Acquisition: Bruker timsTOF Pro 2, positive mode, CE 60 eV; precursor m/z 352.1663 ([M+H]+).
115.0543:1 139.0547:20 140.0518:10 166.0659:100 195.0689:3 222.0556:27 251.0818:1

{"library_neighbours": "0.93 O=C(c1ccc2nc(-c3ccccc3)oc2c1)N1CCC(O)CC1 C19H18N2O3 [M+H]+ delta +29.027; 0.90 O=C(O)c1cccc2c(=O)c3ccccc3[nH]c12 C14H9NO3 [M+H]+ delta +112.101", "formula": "C20H21N3O3", "smiles": "CC(C)NC(=O)CCNC(=O)c1ccc2nc(-c3ccccc3)oc2c1"}
